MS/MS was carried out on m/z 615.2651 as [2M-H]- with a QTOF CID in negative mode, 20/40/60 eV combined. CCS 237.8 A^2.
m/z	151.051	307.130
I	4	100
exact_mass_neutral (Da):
308.1372
So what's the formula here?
C15H20N2O5
Fragment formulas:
307.130 C15H19N2O5-, 151.051 C7H7N2O2-
Which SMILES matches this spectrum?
COc1cccnc1C(=O)NCC(C(=O)O)C1CCOCC1
